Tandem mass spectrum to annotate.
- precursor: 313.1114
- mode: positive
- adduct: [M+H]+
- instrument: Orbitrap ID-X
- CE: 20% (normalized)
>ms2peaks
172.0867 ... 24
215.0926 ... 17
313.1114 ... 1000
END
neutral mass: 312.1045
precursor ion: C16H17N4OS+
formula: C16H16N4OS
rdbe: 11
groups: amide, pyridine, thiophene, pyrazole
smiles: Cn1cc(-c2cncc(CNC(=O)Cc3ccsc3)c2)cn1
